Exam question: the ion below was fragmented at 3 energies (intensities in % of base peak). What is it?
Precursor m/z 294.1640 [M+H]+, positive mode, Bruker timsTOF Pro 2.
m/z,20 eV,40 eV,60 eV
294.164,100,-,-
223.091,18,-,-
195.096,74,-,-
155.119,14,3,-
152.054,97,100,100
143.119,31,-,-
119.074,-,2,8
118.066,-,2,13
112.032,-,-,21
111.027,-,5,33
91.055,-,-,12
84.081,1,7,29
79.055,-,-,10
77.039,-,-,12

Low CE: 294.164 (C15H24N3OS+) most intense. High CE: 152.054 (C8H10NS+) most intense.
- Fragment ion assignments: 223.091 C11H15N2OS+; 195.096 C10H15N2S+; 155.119 C8H15N2O+; 152.054 C8H10NS+; 143.119 C7H15N2O+; 84.081 C5H10N+
- Give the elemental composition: C15H23N3OS
- Structure, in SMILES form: CN(CC(=O)N1CCCC1)Cc1nc2c(s1)CCCC2
